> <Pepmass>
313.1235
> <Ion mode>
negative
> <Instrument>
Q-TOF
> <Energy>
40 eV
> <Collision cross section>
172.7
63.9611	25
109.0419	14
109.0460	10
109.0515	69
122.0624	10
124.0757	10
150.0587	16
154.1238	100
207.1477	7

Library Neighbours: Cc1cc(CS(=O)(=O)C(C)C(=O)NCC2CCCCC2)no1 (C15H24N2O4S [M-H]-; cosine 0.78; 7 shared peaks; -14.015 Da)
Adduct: [M-H]-
Formula: C14H22N2O4S
Fragments: 154.1238 C9H16NO-, 150.0587 C5H12NO2S-, 63.9611 O2S-
Smiles: CC(C(=O)NC1CCCCC1)S(=O)(=O)Cc1cc(C)on1
